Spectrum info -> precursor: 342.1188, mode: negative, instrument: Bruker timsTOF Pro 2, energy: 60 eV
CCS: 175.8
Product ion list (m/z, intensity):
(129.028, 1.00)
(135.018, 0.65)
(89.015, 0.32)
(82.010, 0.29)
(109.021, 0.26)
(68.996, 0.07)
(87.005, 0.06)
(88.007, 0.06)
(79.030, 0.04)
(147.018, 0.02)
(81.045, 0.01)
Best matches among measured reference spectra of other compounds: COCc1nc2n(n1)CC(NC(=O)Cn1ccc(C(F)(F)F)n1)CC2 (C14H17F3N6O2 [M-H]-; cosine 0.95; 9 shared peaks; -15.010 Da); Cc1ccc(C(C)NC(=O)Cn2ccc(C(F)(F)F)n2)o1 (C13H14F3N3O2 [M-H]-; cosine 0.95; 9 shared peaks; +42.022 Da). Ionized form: [M-H]-. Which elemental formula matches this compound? C14H16F3N5O2. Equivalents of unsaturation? 8. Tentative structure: Cn1nccc1C1OCCC1NC(=O)Cn1ccc(C(F)(F)F)n1.
